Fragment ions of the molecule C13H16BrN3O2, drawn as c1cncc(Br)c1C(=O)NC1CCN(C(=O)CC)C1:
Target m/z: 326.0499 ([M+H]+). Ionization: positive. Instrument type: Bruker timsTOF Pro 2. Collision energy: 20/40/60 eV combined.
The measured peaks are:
strong (>30%): 270.024 326.050
medium (5-30%): 183.940 155.945 128.934
weak (<5%): 252.998 70.066
Collision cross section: 165.7
